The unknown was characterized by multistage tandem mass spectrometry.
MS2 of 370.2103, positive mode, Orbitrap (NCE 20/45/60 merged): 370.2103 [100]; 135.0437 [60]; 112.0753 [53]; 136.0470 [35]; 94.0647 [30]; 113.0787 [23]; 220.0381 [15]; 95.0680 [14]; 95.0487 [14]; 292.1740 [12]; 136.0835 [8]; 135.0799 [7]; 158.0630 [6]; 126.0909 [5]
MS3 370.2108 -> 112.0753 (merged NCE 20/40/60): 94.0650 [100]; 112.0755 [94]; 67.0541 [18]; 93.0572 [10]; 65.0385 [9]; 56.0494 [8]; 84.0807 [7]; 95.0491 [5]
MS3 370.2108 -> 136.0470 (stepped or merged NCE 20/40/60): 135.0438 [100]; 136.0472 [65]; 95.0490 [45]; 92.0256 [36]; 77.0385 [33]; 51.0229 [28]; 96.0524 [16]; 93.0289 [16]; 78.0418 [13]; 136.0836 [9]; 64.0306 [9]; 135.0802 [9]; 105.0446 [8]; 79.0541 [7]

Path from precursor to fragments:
C19H29N3NaO3+ -(C13H19N2NaO2)-> C6H10NO+
Precursor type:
[M+Na]+
From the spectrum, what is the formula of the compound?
C19H29N3O3
Output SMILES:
CCN(CC)C(=O)CN1CCCN(C(=O)c2ccccc2OC)CC1
